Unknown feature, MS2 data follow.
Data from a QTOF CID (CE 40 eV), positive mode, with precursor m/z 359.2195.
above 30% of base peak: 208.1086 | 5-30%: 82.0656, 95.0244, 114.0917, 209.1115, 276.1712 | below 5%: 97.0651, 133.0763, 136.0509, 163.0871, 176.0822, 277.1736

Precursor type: [M+H]+. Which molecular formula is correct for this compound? C18H26N6O2. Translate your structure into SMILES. COC1CC(Cn2ccc(N)n2)N(C(=O)c2ccnn2C2CCCC2)C1.
